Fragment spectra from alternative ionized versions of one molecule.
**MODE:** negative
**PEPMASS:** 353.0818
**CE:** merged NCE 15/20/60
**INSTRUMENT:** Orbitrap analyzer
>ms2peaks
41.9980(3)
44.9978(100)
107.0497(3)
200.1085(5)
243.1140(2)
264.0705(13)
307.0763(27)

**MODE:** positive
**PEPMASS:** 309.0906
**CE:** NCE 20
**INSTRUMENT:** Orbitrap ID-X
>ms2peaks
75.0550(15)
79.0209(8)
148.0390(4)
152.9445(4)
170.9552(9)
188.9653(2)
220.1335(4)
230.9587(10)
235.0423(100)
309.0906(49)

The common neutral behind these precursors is 308.0836 from 353.0818 as [M+HCOO]-, 308.0833 from 309.0906 as [M+H]+.
Molecular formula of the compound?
C14H16N2O4S
Exercise: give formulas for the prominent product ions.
from the [M+HCOO]- precursor, 307.0763 C14H15N2O4S-; 264.0705 C13H14NO3S-; 200.1085 C13H14NO-
Suggested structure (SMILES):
CN1C(=O)NC2c3ccccc3OC13CCCS(=O)(=O)C23
